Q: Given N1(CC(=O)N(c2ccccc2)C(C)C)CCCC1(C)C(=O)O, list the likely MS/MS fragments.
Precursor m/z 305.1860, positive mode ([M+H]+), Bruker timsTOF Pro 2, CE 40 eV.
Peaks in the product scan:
84.081(20)|96.081(36)|106.066(2)|114.092(100)|124.076(3)|142.087(67)|217.134(10)|259.181(20)
